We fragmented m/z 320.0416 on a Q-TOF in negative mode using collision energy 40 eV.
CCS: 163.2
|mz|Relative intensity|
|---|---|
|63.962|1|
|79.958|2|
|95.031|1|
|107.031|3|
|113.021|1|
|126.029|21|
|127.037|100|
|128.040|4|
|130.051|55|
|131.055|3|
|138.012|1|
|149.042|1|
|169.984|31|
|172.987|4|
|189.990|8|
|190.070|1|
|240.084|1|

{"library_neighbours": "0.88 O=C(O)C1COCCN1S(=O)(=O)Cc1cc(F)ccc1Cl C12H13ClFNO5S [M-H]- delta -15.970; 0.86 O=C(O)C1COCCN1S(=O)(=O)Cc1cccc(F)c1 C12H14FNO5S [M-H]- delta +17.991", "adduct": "[M-H]-", "candidate_formulas": "C12H13F2NO5S (+2.0 ppm), C7H8F5N5O4 (-2.4 ppm), C8H12F4N3O4P (-4.0 ppm); 77 CHNOPSFCl formulas within 10 ppm", "formula": "C12H13F2NO5S", "smiles": "C(=O)(O)C1COCCN1S(=O)(=O)Cc1cccc(F)c1F", "name": "4-[(2,3-difluorophenyl)methanesulfonyl]morpholine-3-carboxylic acid"}
